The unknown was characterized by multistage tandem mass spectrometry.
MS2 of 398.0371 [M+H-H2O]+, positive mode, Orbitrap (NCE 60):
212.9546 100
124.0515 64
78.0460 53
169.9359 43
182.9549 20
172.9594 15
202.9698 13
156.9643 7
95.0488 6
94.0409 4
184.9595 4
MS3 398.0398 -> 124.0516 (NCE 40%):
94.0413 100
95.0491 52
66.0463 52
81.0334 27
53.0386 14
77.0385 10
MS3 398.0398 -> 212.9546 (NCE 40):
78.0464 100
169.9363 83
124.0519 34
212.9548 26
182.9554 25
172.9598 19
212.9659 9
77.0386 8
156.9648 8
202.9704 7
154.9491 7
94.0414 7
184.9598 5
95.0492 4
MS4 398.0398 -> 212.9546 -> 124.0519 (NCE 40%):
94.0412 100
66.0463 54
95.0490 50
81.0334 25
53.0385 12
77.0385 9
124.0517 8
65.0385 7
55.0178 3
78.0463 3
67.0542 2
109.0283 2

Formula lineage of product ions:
C20H17BrNO3+ -(C12H11NO)-> C8H6BrO2+
formula	C20H18BrNO4
smiles	COc1ccc(Br)c(C(=O)NCC(O)c2ccc(-c3ccco3)cc2)c1
name	2-bromo-N-{2-[4-(furan-2-yl)phenyl]-2-hydroxyethyl}-5-methoxybenzamide
